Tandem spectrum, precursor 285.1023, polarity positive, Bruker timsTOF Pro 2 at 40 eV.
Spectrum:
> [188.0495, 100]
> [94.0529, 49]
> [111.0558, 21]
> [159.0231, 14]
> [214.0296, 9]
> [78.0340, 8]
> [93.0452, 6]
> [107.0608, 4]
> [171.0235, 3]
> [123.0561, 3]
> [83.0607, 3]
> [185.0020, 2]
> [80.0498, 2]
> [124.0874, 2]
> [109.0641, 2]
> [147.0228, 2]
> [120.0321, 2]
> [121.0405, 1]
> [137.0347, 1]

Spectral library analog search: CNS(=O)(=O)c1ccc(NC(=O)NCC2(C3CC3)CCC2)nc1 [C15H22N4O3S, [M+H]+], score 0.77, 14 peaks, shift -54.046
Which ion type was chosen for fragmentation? [M+H]+
Possible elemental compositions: C11H22ClO4P (+2.1 ppm), C11H16N4O3S (+2.5 ppm), C9H18F2N4S2 (+3.3 ppm), C9H13FN8S (-6.2 ppm), C10H19Cl2FN4 (-7.2 ppm); 32 CHNOPSFCl formulas within 10 ppm
Determine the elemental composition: C11H16N4O3S
Which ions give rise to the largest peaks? 214.0296 C7H8N3O3S+; 188.0495 C6H10N3O2S+; 171.0235 C6H7N2O2S+; 159.0231 C5H7N2O2S+; 111.0558 C5H7N2O+; 94.0529 C5H6N2+; 93.0452 C5H5N2+; 78.0340 C5H4N+
What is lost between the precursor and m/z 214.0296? C4H9N
Annotation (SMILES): O=C(Nc1ccc(S(=O)(=O)NC)cn1)NC1CCC1
Compound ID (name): 3-cyclobutyl-1-[5-(methylsulfamoyl)pyridin-2-yl]urea
